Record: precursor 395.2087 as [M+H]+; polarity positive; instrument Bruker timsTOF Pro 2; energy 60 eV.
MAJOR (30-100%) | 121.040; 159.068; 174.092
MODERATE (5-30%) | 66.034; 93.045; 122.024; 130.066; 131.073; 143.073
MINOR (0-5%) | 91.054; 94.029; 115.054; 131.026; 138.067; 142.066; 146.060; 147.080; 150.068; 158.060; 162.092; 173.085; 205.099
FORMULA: C22H26N4O3
NAME: 6-(2,2-dimethylpropanamido)-N-[2-(5-methoxy-1H-indol-3-yl)ethyl]pyridine-3-carboxamide
SMILES: COc1ccc2[nH]cc(CCNC(=O)c3ccc(NC(=O)C(C)(C)C)nc3)c2c1
